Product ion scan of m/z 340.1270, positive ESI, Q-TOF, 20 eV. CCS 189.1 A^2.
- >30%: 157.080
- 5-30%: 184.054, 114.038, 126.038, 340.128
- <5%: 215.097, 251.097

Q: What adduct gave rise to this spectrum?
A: [M+H]+
Q: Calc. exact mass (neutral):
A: 339.1188
Q: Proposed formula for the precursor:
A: C14H22N5OS2+
Q: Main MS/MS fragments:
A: 215.097 C8H15N4OS+; 184.054 C7H10N3OS+; 157.080 C7H13N2S+; 126.038 C6H8NS+; 114.038 C5H8NS+
Q: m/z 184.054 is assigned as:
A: C7H10N3OS+
Q: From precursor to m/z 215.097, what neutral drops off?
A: C6H7NS
Q: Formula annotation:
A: C14H21N5OS2
Q: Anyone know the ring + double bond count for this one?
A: 7
Q: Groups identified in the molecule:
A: urea, thiazole
Q: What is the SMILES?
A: CCCCc1nnc(NC(=O)N(C)Cc2cnc(CC)s2)s1
